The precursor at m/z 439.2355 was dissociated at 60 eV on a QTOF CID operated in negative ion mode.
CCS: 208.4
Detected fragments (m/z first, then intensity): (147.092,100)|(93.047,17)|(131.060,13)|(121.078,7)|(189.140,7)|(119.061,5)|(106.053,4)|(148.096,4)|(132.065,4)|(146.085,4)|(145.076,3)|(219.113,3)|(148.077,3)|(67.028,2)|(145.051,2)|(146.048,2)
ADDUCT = [M+HCOO]-
CANDIDATE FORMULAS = C15H32ClFN8O (+0.3 ppm), C23H30N4O2 (+1.1 ppm), C18H31ClN8 (+3.2 ppm), C13H31FN10OS (-3.6 ppm); 44 CHNOPSFCl formulas within 10 ppm
FORMULA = C23H30N4O2
PRECURSOR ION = C24H31N4O4-
FRAGMENTS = 189.140 C12H17N2-, 147.092 C9H11N2-, 131.060 C8H7N2-, 121.078 C7H9N2-, 93.047 C5H5N2-
SMILES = CC(C)n1nccc1C12CCC(C1)C2C(=O)NCc1cccc(C(=O)N(C)C)c1
